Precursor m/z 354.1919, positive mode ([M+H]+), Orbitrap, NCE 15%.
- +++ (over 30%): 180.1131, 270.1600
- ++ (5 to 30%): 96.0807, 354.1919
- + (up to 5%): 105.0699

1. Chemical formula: C19H23N5O2
2. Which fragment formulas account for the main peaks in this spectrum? 270.1600 C16H20N3O+, 180.1131 C9H14N3O+, 105.0699 C8H9+, 96.0807 C6H10N+
3. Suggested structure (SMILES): c1(C2CCCCN2Cc2nc(Cc3ccc(C)cc3)no2)nc(C)no1
